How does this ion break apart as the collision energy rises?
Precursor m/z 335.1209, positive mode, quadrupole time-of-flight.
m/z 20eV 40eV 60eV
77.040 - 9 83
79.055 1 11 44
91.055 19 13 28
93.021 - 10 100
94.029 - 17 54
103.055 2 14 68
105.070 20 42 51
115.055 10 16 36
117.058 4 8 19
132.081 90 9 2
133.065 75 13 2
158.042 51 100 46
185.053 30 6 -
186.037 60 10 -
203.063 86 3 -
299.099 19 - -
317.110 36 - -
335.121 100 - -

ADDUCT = [M+H]+
FORMULA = C17H16F2N2O3
SMILES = c1cc(OCC(F)F)nc(C(=O)NC2(c3ccccc3)COC2)c1
